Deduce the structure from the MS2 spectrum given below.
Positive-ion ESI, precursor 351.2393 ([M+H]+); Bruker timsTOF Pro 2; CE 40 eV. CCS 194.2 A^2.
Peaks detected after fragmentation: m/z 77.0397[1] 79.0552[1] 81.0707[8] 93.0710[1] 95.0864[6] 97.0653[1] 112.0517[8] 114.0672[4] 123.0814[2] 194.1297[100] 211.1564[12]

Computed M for [M+H]+: 351.2393 - 1.0073 = 350.2320
20 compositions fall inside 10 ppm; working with C18H30N4O3 (+0.7 ppm; RDBE 6).
Top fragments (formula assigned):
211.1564 C10H19N4O+, loss of C8H12O2
194.1297 C10H16N3O+, loss of C8H15NO2
112.0517 C4H6N3O+, loss of C14H25NO2
95.0864 C7H11+, loss of C11H20N4O3
81.0707 C6H9+, loss of C12H22N4O3
Structural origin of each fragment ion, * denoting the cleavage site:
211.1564 *NC1CCCCC1Cc1n[nH]c(=O)n1C
194.1297 *C1CCCCC1Cc1n[nH]c(=O)n1C
112.0517 *Cc1n[nH]c(=O)n1C
95.0864 *CC1CCCCC1*
What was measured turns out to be Cn1c(CC2CCCCC2NC(=O)CCC2CCOCC2)n[nH]c1=O, i.e. C18H30N4O3.
The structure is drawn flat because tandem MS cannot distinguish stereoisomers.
